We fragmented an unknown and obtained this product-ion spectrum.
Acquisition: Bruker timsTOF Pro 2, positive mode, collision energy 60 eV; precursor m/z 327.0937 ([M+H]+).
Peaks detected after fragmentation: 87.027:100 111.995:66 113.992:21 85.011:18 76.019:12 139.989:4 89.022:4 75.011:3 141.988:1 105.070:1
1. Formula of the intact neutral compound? C15H19ClN2O2S
2. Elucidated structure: O=C(c1ccc(Cl)cn1)N(CC1CCCO1)C1CCSC1
